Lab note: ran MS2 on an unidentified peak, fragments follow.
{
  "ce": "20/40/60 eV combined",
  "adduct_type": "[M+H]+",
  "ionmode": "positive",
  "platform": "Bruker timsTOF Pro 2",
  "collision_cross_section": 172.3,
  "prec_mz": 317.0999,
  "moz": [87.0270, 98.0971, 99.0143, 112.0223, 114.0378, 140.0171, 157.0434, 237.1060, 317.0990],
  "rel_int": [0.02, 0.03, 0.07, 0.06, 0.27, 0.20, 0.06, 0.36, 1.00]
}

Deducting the [M+H]+ adduct from the precursor gives 317.0999 - 1.0073 = 316.0926 Da.
Formula: C13H20N2O3S2, +3.4 ppm, RDBE 5 (one of 64 candidates at 10 ppm).
Consistent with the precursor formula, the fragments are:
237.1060 C12H17N2OS+, loss of CH4O2S
157.0434 C6H9N2OS+, loss of C7H12O2S
140.0171 C6H6NOS+, loss of C7H15NO2S
114.0378 C5H8NS+, loss of C8H13NO3S
99.0143 C4H5NS+, loss of C9H16NO3S
Conclusion: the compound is C(C)c1ncsc1C(=O)NC1CCC(S(C)(=O)=O)CC1, formula C13H20N2O3S2.
